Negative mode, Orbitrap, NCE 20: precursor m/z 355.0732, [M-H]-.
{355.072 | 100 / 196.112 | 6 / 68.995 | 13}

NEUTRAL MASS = 356.0806
FORMULA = C16H15F3N2O2S
SMILES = CCc1ccccc1NC(=NS(=O)(=O)c1ccccc1)C(F)(F)F
